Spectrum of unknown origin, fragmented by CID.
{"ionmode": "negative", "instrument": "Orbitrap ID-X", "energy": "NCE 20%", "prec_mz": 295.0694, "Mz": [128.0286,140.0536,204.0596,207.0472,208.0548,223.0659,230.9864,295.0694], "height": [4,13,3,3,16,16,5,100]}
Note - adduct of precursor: [M-H]-
Composition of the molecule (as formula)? C12H16N4OS2
Functional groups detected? urea, thiophene
Assigned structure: s1c(CC)nnc1NC(=O)N(C)C(C)c1cccs1
